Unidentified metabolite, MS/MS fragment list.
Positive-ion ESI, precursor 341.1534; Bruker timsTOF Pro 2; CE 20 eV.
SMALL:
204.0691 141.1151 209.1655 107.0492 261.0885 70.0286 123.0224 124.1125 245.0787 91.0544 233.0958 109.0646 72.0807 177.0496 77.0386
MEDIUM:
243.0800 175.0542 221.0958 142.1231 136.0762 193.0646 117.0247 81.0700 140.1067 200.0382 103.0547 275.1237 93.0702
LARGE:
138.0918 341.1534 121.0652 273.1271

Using [M+H]+, the arithmetic 341.1534 - 1.0073 gives 340.1461 Da for M.
Tolerance 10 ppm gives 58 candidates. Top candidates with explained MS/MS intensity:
C14H18F2N6O2 +0.6 ppm, 94%
C16H24N2O4S +1.3 ppm, 97%
C17H17FN6O +3.9 ppm, 94%
C10H25N6O3PS +4.3 ppm, 97%
C9H21FN8O3S +5.8 ppm, 97%
Parsimony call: C16H24N2O4S (+1.3 ppm, RDBE 6) beats C10H25N6O3PS, which covers the fragments equally but needs more heteroatom kinds.
Interpretation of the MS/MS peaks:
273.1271 C12H21N2O3S+, loss of C4H4O
243.0800 C10H15N2O3S+, loss of C6H10O
142.1231 C8H16NO+, loss of C8H9NO3S
138.0918 C8H12NO+, loss of C8H13NO3S
136.0762 C8H10NO+, loss of C8H15NO3S
121.0652 C8H9O+, loss of C8H16N2O3S
117.0247 C4H7NOS+, loss of C12H18NO3
Substructure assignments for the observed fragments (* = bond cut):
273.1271 *C1CCCN1S(=O)(=O)N1CCOC2CCCCC21
243.0800 *CCN(*)S(=O)(=O)N1CCCC1c1ccco1
142.1231 *N1CCOC2CCCCC21
136.0762 *N1CCCC1c1ccco1
Everything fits O=S(=O)(N1CCCC1c1ccco1)N1CCOC2CCCCC21, a C16H24N2O4S molecule.
